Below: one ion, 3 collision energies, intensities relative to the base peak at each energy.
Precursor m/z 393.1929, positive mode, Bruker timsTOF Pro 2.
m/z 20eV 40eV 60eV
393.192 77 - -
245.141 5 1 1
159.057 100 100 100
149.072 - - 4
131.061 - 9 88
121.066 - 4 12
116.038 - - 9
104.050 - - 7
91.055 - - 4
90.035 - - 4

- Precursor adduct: [M+H]+
- From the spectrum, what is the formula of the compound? C22H24N4O3
- Which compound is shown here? 2-(3-methoxyphenyl)-1-[4-(1-methyl-1H-1,3-benzodiazole-5-carbonyl)piperazin-1-yl]ethan-1-one
- Which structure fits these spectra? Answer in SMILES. COc1cccc(CC(=O)N2CCN(C(=O)c3ccc4c(c3)ncn4C)CC2)c1
